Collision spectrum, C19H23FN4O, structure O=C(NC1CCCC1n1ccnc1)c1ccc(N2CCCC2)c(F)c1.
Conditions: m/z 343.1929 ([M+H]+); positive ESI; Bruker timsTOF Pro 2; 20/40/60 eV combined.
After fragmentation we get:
122.041 7
164.088 22
192.083 100
275.157 2
343.194 64
Collision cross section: 188.2
